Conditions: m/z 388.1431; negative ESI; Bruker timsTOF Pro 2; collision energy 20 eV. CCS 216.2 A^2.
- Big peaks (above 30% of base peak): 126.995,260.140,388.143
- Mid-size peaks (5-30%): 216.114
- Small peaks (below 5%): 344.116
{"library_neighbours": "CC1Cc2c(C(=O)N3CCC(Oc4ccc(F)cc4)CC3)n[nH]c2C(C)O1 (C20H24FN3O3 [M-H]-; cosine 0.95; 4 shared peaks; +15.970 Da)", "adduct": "[M-H]-", "neutral_mass": "389.1506", "candidate_formulas": "C20H24ClN3O3 (-0.6 ppm), C16H28ClF3NO2P (+1.4 ppm), C17H31Cl2F2NS (-4.8 ppm); 102 CHNOPSFCl formulas within 10 ppm", "formula": "C20H24ClN3O3", "groups": "amide; benzene ring; piperidine; pyrazole; aryl chloride", "smiles": "CC1Cc2c(C(=O)N3CCC(Oc4ccc(Cl)cc4)CC3)n[nH]c2C(C)O1"}
